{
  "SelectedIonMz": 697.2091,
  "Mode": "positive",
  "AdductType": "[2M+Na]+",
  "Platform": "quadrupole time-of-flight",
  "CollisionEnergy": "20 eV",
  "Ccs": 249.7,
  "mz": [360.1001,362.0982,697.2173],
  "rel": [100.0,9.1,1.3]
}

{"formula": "C15H19N3O4S", "rdbe": "8"}
